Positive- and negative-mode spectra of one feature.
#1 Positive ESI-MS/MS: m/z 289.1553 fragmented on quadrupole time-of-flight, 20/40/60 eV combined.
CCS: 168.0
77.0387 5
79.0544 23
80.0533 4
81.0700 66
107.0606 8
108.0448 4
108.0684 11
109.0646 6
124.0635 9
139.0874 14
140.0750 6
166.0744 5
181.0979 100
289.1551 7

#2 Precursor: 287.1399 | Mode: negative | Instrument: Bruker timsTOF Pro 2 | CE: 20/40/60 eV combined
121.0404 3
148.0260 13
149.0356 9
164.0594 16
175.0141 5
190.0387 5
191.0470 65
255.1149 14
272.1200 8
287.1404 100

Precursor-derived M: 288.1480 from 289.1553 as [M+H]+, 288.1472 from 287.1399 as [M-H]-.
Which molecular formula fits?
C16H20N2O3
Peak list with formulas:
from the [M+H]+ precursor, 181.0979 C9H13N2O2+; 139.0874 C7H11N2O+; 108.0684 C6H8N2+; 81.0700 C6H9+; 79.0544 C6H7+
Canonical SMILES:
COc1ccc(NC(C)=O)cc1NC(=O)C1CC=CCC1
Identify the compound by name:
N-(5-acetamido-2-methoxyphenyl)cyclohex-3-ene-1-carboxamide
